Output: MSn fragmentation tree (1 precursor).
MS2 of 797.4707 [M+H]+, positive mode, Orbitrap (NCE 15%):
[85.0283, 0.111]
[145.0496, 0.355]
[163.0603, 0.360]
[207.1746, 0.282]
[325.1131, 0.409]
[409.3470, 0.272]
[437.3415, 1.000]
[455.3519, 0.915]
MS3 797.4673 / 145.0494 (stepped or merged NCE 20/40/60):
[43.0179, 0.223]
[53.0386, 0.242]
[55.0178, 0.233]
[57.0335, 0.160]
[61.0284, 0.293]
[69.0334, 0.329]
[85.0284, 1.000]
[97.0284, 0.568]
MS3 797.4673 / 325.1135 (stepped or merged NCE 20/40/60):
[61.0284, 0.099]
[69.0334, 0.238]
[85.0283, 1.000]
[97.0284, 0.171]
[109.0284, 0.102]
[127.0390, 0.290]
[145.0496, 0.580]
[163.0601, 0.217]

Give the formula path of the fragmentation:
C42H69O14+, minus C36H60O10 gives C6H9O4+
C42H69O14+, minus C30H48O4 gives C12H21O10+
1. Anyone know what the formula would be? C42H68O14
2. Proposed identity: (3beta,5xi,9xi)-3-{[2-O-(beta-D-Glucopyranosyl)-beta-D-glucopyranosyl]oxy}-23-hydroxyolean-12-en-28-oic acid
3. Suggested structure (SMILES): CC1(C)CCC2(C(=O)O)CCC3(C)C(=CCC4C5(C)CCC(OC6OC(CO)C(O)C(O)C6OC6OC(CO)C(O)C(O)C6O)C(C)(CO)C5CCC43C)C2C1
